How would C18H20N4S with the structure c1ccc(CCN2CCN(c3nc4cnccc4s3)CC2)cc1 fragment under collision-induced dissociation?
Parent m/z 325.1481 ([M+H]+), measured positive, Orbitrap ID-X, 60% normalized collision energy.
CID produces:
[79.0540,99] <C6H7+>
[95.0490,30]
[103.0541,66] <C8H7+>
[105.0697,999] <C8H9+>
[136.0090,37] <C6H4N2S+>
[137.0167,187] <C6H5N2S+>
[151.0196,143] <C6H5N3S+>
[151.0325,142]
[152.0276,29] <C6H6N3S+>
[164.0276,825] <C7H6N3S+>
[165.0355,35] <C7H7N3S+>
[178.0434,488] <C8H8N3S+>
[179.0512,207] <C8H9N3S+>
[204.0591,50] <C10H10N3S+>
[206.0747,119] <C10H12N3S+>
[325.1482,120] <C18H21N4S+>
